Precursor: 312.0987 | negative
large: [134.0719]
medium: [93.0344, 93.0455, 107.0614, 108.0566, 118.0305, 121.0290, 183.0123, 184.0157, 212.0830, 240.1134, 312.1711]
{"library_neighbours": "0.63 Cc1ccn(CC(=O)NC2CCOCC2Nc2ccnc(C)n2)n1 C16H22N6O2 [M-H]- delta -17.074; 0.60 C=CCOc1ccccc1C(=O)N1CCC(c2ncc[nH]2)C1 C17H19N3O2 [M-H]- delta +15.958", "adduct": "[M-H]-", "formula": "C16H15N3O4", "fragments": "240.1134 C14H14N3O-, 134.0719 C7H8N3-, 93.0344 C6H5O-", "smiles": "Cc1cc(C(=O)N2CCOc3ccccc3C2C(=O)O)ncn1", "instrument": "Orbitrap ID-X", "collision_energy": "stepped or merged NCE 20/45/60"}
